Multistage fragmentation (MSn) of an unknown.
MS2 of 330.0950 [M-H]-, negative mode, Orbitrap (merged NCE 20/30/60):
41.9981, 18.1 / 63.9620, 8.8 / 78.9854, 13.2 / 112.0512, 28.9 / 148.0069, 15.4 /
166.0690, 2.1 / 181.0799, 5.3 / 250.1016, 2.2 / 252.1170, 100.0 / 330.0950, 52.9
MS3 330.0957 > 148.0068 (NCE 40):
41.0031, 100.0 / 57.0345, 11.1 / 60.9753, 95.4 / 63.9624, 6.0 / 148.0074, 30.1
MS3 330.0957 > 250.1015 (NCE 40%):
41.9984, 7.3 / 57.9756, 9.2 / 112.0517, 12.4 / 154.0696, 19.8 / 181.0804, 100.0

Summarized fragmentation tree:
C13H20N3O3S2- -(C9H14N2S)-> C4H6NO3S-
C13H20N3O3S2- -(CH4O2S)-> C12H16N3OS-
Question: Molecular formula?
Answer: C13H21N3O3S2
Question: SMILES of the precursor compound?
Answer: CS(=O)(=O)N(C)CC(=O)Nc1nc2c(s1)CC(CC)CC2
